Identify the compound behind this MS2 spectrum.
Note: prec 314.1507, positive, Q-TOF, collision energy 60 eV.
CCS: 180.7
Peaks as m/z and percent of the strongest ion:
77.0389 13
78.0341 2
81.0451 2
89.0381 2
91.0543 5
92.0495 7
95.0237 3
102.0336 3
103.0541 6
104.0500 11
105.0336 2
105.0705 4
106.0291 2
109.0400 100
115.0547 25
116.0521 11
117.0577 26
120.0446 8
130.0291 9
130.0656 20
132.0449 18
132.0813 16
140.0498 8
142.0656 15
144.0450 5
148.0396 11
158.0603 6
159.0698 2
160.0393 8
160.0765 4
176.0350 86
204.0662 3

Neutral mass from [M+H]+: 314.1507 - 1.0073 = 313.1434 Da.
With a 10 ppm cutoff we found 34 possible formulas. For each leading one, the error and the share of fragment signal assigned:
C10H19N9OS +0.3 ppm, 93%
C17H19N3O3 +2.5 ppm, 97%
C12H20ClN7O +5.2 ppm, 87%
C11H20N7O2P +5.8 ppm, 76%
Of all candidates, C17H19N3O3 explains the product ions best (+2.5 ppm, RDBE 10).
Which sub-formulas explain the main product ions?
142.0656 C10H8N+, loss of C7H12N2O3
140.0498 C10H6N+, loss of C7H14N2O3
132.0813 C9H10N+, loss of C8H10N2O3
132.0449 C8H6NO+, loss of C9H14N2O2
130.0656 C9H8N+, loss of C8H12N2O3
117.0577 C8H7N+, loss of C9H13N2O3
115.0547 C9H7+, loss of C8H13N3O3
109.0400 C5H5N2O+, loss of C12H15NO2
77.0389 C6H5+, loss of C11H15N3O3; phenyl
The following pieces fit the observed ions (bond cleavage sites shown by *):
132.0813 *c1ccc2c(c1)CCCN2*
130.0656 *c1ccc2c(c1)CCCN2*
109.0400 *C(=O)c1ccnn1C
Compound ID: ethyl 1-(1-methyl-1H-pyrazole-5-carbonyl)-1,2,3,4-tetrahydroquinoline-6-carboxylate; molecular formula C17H19N3O3; SMILES CCOC(=O)c1ccc2c(c1)CCCN2C(=O)c1ccnn1C
